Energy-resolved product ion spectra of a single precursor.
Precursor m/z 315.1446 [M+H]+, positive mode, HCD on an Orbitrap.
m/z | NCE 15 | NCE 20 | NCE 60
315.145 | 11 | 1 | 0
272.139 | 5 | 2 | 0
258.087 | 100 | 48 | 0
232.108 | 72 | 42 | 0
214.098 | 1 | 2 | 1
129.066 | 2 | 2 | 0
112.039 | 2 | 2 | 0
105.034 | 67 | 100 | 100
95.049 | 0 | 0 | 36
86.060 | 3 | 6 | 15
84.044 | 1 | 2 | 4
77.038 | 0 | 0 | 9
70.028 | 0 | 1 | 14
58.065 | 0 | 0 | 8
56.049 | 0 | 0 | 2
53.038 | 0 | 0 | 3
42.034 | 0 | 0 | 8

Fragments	258.087 C13H12N3O3+; 232.108 C12H14N3O2+; 86.060 C4H8NO+; 70.028 C3H4NO+
Formula	C16H18N4O3
Smiles	O=C(NC1CC1)N1CCOC(c2noc(-c3ccccc3)n2)C1
Name	N-cyclopropyl-2-(5-phenyl-1,2,4-oxadiazol-3-yl)morpholine-4-carboxamide
